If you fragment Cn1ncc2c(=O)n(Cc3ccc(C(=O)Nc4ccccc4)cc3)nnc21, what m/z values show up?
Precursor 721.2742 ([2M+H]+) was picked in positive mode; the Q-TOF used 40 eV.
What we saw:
210.0908 (rel. 36) = C14H12NO+, 240.0757 (rel. 5), 240.0803 (rel. 3), 333.1353 (rel. 3), 361.1405 (rel. 100) = C19H17N6O2+
